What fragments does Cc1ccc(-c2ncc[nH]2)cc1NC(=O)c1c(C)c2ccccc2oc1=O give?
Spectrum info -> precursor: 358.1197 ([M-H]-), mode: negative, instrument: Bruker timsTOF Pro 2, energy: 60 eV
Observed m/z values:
mz = 103.0553; 117.0347; 131.0507; 155.0612; 159.0461; 167.0620; 181.0645; 182.0729; 198.0680; 255.0936; 295.1109; 298.0982
Height = 25; 100; 44; 30; 14; 12; 15; 21; 41; 33; 13; 13
annotation = C8H7-; C8H5O-; C9H7O-; C10H7N2-; C10H7O2-; -; -; C11H8N3-; C11H8N3O-; -; -; C19H12N3O-
CCS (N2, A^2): 188.2
